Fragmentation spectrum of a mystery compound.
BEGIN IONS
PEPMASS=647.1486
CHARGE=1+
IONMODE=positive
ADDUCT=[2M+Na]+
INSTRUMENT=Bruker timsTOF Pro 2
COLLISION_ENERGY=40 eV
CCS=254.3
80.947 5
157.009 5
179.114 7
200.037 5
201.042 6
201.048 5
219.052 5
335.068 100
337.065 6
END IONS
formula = C14H12N6OS
smiles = CCN(C(=O)Cn1cnc(C#N)n1)c1nc2ccccc2s1
